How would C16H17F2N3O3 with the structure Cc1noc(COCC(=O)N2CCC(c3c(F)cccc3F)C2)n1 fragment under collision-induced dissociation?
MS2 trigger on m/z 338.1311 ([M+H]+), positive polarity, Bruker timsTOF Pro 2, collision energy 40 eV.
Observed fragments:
- 69.0456;10 C3H5N2+
- 97.0399;41 C4H5N2O+
- 113.0349;8 C4H5N2O2+
- 127.0357;29 C7H5F2+
- 127.0506;32 C5H7N2O2+
- 167.0673;29 C10H9F2+
- 182.0782;21 C10H10F2N+
- 184.0937;22 C10H12F2N+
- 196.0937;100 C11H12F2N+
- 212.0887;4 C11H12F2NO+
- 224.0890;4 C12H12F2NO+
- 226.1044;7 C12H14F2NO+
Ion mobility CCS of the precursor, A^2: 176.9
